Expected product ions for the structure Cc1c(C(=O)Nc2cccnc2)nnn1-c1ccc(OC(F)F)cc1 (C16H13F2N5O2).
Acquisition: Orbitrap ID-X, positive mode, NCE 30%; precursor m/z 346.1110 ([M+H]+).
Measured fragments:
<masses>94.0525 95.0603 121.0396 135.0553 184.0571 186.0727 196.0571 222.1029 224.0520 250.0979 318.1052 346.1111</masses>
<heights>27 26 64 21 30 18 16 21 13 100 39 22</heights>
<annotation>"" "C5H7N2+" "C6H5N2O+" "" "" "" "" "" "" "" "" "C16H14F2N5O2+"</annotation>
